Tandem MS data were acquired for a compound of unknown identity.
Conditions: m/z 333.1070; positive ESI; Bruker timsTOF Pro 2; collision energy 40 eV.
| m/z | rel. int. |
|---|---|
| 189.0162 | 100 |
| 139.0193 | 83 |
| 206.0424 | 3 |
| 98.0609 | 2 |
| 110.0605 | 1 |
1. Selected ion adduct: [M+H]+
2. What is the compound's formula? C14H15F3N2O4
3. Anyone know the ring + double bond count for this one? 7
4. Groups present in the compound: amide, alcohol, benzene ring, piperidine, aryl fluoride
5. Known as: 1-[4-(difluoromethoxy)-2-fluorobenzoyl]-4-hydroxypiperidine-4-carboxamide
6. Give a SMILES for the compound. NC(=O)C1(O)CCN(C(=O)c2ccc(OC(F)F)cc2F)CC1
